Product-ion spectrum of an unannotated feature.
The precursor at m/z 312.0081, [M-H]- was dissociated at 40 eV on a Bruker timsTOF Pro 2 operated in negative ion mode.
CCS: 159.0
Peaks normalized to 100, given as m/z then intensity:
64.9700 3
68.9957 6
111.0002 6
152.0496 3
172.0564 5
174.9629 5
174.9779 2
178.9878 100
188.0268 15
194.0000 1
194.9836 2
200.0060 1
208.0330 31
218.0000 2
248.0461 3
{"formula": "C11H11ClF3NO2S", "smiles": "O=S(=O)(NCC1CC1)c1ccc(Cl)cc1C(F)(F)F", "name": "4-chloro-N-(cyclopropylmethyl)-2-(trifluoromethyl)benzene-1-sulfonamide"}
